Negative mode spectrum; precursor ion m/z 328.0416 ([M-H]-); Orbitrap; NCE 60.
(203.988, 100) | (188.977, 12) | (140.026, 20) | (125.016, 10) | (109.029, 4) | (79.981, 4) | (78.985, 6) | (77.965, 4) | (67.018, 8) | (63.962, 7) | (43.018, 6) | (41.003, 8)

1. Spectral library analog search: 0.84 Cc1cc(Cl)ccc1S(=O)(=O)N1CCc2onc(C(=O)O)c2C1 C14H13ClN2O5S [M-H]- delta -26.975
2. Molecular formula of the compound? C14H16ClNO4S
3. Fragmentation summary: 67.018 C4H3O-, 63.962 O2S-, 41.003 C2HO-
4. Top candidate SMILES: c1coc(C(O)CCNS(=O)(=O)c2cccc(Cl)c2C)c1
